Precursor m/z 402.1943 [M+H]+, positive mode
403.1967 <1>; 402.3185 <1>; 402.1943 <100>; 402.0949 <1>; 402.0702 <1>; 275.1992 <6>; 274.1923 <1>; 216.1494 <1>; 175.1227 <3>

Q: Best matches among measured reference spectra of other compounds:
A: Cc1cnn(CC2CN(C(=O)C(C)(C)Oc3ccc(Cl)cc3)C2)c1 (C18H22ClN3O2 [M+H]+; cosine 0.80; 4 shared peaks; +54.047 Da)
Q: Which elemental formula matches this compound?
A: C22H28ClN3O2
Q: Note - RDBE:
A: 10
Q: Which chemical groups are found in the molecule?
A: amide; benzene ring; pyridine; piperidine; aryl chloride
Q: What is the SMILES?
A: Cc1cc(N2CCC(CNC(=O)C(C)(C)Oc3ccc(Cl)cc3)CC2)ccn1
Q: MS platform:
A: Orbitrap ID-X
Q: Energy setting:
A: NCE 20
